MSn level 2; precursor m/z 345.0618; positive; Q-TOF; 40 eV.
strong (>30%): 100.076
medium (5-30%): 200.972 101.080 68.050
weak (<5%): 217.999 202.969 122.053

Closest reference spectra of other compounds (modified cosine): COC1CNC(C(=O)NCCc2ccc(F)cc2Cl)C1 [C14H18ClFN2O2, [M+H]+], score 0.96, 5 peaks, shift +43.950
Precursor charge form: [M+H]+
Molecular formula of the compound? C14H18BrFN2O2
Calculated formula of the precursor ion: C14H19BrFN2O2+
Annotation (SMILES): COC1CNC(C(=O)NCCc2cc(Br)ccc2F)C1
